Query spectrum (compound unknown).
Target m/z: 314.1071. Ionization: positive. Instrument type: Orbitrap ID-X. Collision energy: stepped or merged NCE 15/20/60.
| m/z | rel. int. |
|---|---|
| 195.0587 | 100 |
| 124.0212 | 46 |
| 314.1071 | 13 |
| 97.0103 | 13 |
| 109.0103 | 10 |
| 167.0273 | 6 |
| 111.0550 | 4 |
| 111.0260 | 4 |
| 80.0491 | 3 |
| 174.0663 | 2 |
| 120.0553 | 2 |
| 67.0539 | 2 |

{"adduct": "[M+H]+", "formula": "C15H15N5OS", "smiles": "CC(=NNC(=O)CCn1nnc2ccccc21)c1cccs1"}
